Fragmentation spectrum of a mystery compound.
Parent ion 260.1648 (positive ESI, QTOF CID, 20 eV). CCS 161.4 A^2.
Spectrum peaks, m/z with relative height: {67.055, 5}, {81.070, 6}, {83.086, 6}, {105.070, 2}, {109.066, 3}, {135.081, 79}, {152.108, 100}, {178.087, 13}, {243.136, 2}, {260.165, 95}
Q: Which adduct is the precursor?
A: [M+H]+
Q: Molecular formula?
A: C16H21NO2
Q: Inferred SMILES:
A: COc1cccc(CCNC(=O)CC2C=CCC2)c1
